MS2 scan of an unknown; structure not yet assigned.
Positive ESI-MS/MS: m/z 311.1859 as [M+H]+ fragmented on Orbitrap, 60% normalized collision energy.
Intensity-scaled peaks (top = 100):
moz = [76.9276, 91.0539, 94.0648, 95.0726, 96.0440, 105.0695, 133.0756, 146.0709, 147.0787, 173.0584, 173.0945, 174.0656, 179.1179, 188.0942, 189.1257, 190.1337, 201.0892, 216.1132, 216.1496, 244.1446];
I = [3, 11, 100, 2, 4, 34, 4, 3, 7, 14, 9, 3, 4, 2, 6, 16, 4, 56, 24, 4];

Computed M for [M+H]+: 311.1859 - 1.0073 = 310.1786
Even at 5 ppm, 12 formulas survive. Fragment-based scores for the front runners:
C8H20F2N10O -1.1 ppm, 77%
C13H22F4N4 +1.8 ppm, 36%
C18H22N4O -2.4 ppm, 99%
C11H19FN10 +2.6 ppm, 70%
C10H24ClFN8 -3.3 ppm, 40%
Best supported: C18H22N4O, mass error -2.4 ppm, RDBE 10.
Peak-by-peak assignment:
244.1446 C14H18N3O+, loss of C4H5N
216.1496 C13H18N3+, loss of C5H5NO
216.1132 C12H14N3O+, loss of C6H9N
190.1337 C11H16N3+, loss of C7H7NO
189.1257 C11H15N3+, loss of C7H8NO
173.0945 C10H11N3+, loss of C8H12NO
173.0584 C9H7N3O+, loss of C9H16N
147.0787 C8H9N3+, loss of C10H14NO
94.0648 C6H8N+, loss of C12H15N3O
Substructures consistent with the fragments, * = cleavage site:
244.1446 *C(C)C(=O)Nc1ccc2nc(CC(C)C)[nH]c2c1
216.1132 *C(=O)Nc1ccc2nc(CC(C)C)[nH]c2c1
190.1337 *Nc1ccc2nc(CC(C)C)[nH]c2c1
189.1257 *Nc1ccc2nc(CC(C)C)[nH]c2c1
The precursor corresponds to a C18H22N4O species with structure CC(C)Cc1nc2ccc(NC(=O)C(C)n3cccc3)cc2[nH]1.
